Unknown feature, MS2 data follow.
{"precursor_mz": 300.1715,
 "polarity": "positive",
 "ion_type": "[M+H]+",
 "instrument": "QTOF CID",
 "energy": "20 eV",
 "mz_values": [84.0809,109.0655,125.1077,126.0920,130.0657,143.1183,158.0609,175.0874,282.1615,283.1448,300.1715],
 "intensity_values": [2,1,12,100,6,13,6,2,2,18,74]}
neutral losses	H3N (ammonia) to 283.1448
formula	C17H21N3O2
smiles	CC1(C)NC(=O)CCC1NC(=O)Cc1ccccc1CC#N
name	2-[2-(cyanomethyl)phenyl]-N-(2,2-dimethyl-6-oxopiperidin-3-yl)acetamide
